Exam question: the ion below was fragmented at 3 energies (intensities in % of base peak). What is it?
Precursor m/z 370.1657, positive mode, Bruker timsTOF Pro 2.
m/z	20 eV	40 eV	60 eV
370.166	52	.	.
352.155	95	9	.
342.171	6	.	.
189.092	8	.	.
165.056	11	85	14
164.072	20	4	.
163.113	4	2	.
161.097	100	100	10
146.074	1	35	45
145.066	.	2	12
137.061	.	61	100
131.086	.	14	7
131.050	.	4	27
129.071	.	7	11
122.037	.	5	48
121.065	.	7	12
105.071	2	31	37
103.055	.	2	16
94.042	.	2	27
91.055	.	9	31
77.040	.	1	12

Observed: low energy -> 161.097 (C11H13O+) base peak; high energy -> 137.061 (C8H9O2+) base peak.
1. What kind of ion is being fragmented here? [M+H]+
2. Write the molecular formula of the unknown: C21H23NO5
3. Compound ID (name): 2-methoxy-4-({[1-(3-methoxy-4-methylphenyl)cyclopropyl]formamido}methyl)benzoic acid
4. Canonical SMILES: COc1cc(C2(C(=O)NCc3ccc(C(=O)O)c(OC)c3)CC2)ccc1C
